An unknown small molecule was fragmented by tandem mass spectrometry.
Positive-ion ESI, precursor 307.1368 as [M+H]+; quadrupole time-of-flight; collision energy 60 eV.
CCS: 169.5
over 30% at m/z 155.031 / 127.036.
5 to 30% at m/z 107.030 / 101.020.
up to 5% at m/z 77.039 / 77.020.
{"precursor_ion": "C15H17F2N4O+", "diagnostic_ions": "77.039 = phenyl", "formula": "C15H16F2N4O", "groups": "amide, benzene ring, piperidine, aryl fluoride", "smiles": "Cc1cc(C(=O)N2CCCC(n3ccnn3)C2)c(F)cc1F"}
